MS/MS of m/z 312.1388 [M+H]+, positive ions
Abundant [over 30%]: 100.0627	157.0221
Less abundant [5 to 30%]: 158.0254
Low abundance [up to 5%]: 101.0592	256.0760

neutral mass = 311.1313
formula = C14H19ClFN5
fragments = 256.0760 C10H12ClFN5+; 157.0221 C8H7ClF+; 100.0627 C2H6N5+
rdbe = 7
smiles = CC(C)(C)n1nnnc1CNC(C)c1ccc(F)cc1Cl
instrument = Bruker timsTOF Pro 2
collision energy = 20 eV
ccs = 243.9
